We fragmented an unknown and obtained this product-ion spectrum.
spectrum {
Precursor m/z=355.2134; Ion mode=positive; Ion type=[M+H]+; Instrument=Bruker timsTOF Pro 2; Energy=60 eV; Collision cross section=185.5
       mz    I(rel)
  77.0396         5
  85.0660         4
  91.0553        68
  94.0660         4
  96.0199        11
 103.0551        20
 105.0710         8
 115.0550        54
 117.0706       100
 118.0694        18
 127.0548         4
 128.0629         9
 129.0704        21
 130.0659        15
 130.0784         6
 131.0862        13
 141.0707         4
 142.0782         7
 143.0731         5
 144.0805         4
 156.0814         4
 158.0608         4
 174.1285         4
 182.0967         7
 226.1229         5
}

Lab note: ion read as [M+H]+, so M = 355.2134 - 1.0073 = 354.2061 Da.
Of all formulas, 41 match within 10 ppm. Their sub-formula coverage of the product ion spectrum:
C13H26N10S -0.4 ppm, 91%
C20H26N4O2 +1.5 ppm, 95%
C13H23FN10O +5.9 ppm, 94%
C17H30N4O2S -8.0 ppm, 94%
The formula C20H26N4O2 best accounts for the observed fragments, at +1.5 ppm and RDBE 10.
Identify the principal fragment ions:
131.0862 C10H11+, loss of C10H16N4O2
130.0659 C9H8N+, loss of C11H19N3O2
129.0704 C10H9+, loss of C10H18N4O2
117.0706 C9H9+, loss of C11H18N4O2
115.0550 C9H7+, loss of C11H20N4O2
103.0551 C8H7+, loss of C12H20N4O2
91.0553 C7H7+, loss of C13H20N4O2; benzyl/tropylium
Fragment-to-structure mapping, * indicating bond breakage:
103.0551 *CC(*)c1ccccc1
91.0553 *C(*)c1ccccc1
In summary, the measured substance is CC1(C)CC(c2ccccc2)N(C(=O)c2cn(C3CCOCC3)nn2)C1, of composition C20H26N4O2.
